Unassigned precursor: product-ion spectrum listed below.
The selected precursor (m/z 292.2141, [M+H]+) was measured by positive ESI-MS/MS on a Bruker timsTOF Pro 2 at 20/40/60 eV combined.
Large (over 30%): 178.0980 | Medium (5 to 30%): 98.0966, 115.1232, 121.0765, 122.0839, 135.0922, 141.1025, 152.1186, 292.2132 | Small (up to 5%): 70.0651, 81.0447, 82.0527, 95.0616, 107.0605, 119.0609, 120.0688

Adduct [M+H]+ -> M = 292.2141 - 1.0073 = 291.2068 Da
Candidates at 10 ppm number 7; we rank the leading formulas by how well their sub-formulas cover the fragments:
C15H25N5O +3.1 ppm, 99%
C12H26FN5O2 -0.8 ppm, 23%
C13H30N3O2P -2.5 ppm, 23%
Looks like C15H25N5O is the answer: fragments fit, +3.1 ppm, RDBE 6.
The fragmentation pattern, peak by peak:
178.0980 C9H12N3O+, loss of C6H14N2
152.1186 C8H14N3+, loss of C7H12N2O
141.1025 C7H13N2O+, loss of C8H13N3
135.0922 C8H11N2+, loss of C7H15N3O
122.0839 C7H10N2+, loss of C8H16N3O
121.0765 C7H9N2+, loss of C8H17N3O
115.1232 C6H15N2+, loss of C9H11N3O
98.0966 C6H12N+, loss of C9H14N4O
81.0447 C4H5N2+, loss of C11H21N3O
In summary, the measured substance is CN1CCCC1CNC(=O)NCC1CCn2ccnc2C1, of composition C15H25N5O.
